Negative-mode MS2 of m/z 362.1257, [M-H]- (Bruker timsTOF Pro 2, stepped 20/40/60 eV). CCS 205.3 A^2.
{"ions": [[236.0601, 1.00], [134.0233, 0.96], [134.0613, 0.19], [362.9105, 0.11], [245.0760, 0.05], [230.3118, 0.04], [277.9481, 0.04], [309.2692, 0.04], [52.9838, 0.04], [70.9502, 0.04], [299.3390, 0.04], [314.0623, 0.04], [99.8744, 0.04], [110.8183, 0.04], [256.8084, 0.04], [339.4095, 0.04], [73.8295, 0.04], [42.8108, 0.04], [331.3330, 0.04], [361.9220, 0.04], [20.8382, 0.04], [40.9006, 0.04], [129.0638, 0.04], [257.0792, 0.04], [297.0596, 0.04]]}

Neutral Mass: 363.1331
Formula: C19H17N5O3
Fragments: 134.0613 C8H8NO-
Groups: amide; aniline nitrogen; benzene ring; pyrimidine
Smiles: NC(=O)COc1cccc(NC(=O)c2ccc(Nc3ncccn3)cc2)c1
